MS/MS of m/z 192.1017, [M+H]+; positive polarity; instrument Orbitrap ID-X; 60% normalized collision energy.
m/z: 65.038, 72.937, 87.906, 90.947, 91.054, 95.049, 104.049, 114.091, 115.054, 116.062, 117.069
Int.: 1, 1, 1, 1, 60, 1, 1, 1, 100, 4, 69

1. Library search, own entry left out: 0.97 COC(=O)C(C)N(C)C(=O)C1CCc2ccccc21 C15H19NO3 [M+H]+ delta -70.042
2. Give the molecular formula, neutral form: C11H13NO2
3. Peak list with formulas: 117.069 C9H9+; 116.062 C9H8+; 115.054 C9H7+; 91.054 C7H7+
4. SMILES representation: C(=O)(O)CNC1Cc2ccccc2C1
